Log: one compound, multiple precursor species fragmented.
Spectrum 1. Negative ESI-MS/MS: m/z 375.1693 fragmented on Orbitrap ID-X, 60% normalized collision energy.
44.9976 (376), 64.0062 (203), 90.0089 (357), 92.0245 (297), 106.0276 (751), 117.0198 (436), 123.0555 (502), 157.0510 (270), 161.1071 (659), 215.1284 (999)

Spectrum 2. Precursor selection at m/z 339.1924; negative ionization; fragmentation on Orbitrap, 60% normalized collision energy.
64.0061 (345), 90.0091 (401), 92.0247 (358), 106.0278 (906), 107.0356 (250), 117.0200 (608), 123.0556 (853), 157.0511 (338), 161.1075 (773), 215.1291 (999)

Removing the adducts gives 340.1999 from 375.1693 as [M+Cl]-, 340.1997 from 339.1924 as [M-H]-.
FORMULA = C18H24N6O
FRAGMENTS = from the [M+Cl]- precursor, 215.1284 C12H15N4-; 117.0198 C5HN4-; 106.0276 C4H2N4-; 92.0245 C4H2N3-; 90.0089 C4N3-
SMILES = CCCC(CCC)C(=O)Nc1c(C#N)cnn1-c1nc(C)cc(C)n1
NAME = N-[1-(4,6-dimethylpyrimidin-2-yl)-4-cyanopyrazol-5-yl]-2-propylpentanamide
